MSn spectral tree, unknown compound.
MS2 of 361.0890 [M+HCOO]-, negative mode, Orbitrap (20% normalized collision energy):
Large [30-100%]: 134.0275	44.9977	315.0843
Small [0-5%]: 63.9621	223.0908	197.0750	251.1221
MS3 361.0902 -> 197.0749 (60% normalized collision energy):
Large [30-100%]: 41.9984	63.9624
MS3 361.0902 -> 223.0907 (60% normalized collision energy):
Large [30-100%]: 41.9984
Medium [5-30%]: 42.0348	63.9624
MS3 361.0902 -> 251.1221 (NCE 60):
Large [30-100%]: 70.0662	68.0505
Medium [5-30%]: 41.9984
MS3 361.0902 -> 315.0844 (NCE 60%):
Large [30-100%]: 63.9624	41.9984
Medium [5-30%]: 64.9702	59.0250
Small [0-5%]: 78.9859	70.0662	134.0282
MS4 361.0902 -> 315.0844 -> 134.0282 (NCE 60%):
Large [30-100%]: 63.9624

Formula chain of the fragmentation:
C14H21N2O5S2- -(C5H8O4S)-> C9H13N2OS-
C14H21N2O5S2- -(C3H6O4S)-> C11H15N2OS-
C14H21N2O5S2- -(CH2O4S)-> C13H19N2OS-
C14H21N2O5S2- -(CH2O2)-> C13H19N2O3S2- -(C9H11NOS)-> C4H8NO2S-
Best-fit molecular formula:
C13H20N2O3S2
Report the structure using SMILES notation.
Cc1ccc(CC(C)NC(=O)N2CCS(=O)(=O)CC2)s1
